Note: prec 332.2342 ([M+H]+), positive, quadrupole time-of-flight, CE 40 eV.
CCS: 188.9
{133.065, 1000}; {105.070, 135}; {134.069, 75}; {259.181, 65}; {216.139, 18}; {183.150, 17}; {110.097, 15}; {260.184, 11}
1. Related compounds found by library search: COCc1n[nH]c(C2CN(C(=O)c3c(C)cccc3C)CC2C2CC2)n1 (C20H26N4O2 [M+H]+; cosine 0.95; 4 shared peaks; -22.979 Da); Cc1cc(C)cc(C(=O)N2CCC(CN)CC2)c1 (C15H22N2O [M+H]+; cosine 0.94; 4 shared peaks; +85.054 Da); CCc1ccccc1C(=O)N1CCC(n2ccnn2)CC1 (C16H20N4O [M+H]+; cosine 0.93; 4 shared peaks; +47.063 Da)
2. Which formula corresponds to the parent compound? C19H29N3O2
3. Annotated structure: Cc1cccc(C)c1C(=O)NCC1CCN(CC(=O)N(C)C)CC1
